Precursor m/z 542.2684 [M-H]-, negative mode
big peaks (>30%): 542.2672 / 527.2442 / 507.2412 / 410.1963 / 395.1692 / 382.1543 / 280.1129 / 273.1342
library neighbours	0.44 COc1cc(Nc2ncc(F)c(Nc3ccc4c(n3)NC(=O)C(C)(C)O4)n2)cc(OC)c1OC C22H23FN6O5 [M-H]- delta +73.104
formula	C27H35F2N7O3
class	Organoheterocyclic compounds > Pyrimidodiazepines
smiles	COc1cc(C(=O)NC2CCN(C)CC2)ccc1Nc1ncc2c(n1)N(C1CCCC1)CC(F)(F)C(=O)N2C
instrument	Orbitrap ID-X
collision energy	NCE 45%
